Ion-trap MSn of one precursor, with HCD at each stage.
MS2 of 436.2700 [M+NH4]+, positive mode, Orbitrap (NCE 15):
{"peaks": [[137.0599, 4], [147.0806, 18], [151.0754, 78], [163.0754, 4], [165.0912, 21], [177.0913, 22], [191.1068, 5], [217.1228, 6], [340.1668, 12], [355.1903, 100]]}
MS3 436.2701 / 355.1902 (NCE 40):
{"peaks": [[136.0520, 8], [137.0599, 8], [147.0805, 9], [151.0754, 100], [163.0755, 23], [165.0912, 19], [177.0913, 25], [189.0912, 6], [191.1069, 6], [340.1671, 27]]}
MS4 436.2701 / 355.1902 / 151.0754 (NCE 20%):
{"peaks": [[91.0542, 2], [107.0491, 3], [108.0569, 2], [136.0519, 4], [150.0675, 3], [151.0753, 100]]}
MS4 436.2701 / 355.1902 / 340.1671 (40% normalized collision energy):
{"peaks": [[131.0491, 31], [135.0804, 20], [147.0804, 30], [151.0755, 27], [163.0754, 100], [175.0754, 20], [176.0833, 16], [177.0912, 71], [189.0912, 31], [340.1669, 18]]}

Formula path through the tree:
C24H38NO6+, minus C2H11NO2 gives C22H27O4+, minus C13H16O2 gives C9H11O2+
C24H38NO6+, minus C2H11NO2 gives C22H27O4+, minus CH3 gives C21H24O4+
FORMULA: C24H34O6
CLASS: Lignans, neolignans and related compounds / Dibenzylbutane lignans
NP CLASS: Shikimates and Phenylpropanoids; Lignans
SMILES: COCC(Cc1ccc(OC)c(OC)c1)C(COC)Cc1ccc(OC)c(OC)c1
NAME: Phyllanthin
MAIN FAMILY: Phyllanthaceae
